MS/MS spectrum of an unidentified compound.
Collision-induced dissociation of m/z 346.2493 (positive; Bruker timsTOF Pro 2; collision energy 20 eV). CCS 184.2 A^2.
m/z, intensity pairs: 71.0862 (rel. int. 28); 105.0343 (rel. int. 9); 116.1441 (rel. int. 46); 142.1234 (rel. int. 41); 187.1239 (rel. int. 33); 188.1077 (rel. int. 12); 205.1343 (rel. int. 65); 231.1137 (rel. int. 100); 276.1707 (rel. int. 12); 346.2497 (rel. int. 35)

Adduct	[M+H]+
Neutral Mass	345.2416
Precursor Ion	C20H32N3O2+
Formula	C20H31N3O2
Rdbe	7
Groups	amide, urea, benzene ring, piperidine
Smiles	CCN(C(=O)NC1CCN(C(=O)c2ccccc2)CC1)C(C)C(C)C
